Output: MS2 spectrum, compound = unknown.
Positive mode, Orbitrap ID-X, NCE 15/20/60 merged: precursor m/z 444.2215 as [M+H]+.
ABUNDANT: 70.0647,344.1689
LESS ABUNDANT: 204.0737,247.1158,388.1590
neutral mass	443.2144
precursor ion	C20H29F3N5O3+
fragments	388.1590 C16H21F3N5O3+; 344.1689 C15H21F3N5O+; 247.1158 C10H14F3N4+; 204.0737 C8H9F3N3+; 70.0647 C4H8N+
neutral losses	C4H8 (butene) to 388.1590; C5H8O2 (C5H8O2 (Boc group as isobutene + CO2)) to 344.1689
diagnostic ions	70.0647 = pyrrolinium (proline/pyrrolidine immonium)
formula	C20H28F3N5O3
rdbe	8
groups	amide; aniline nitrogen; carbamate; piperazine; pyrrolidine; pyrimidine; trifluoromethyl
smiles	Cc1nc(N2CCN(C(=O)C3CCCN3C(=O)OC(C)(C)C)CC2)cc(C(F)(F)F)n1
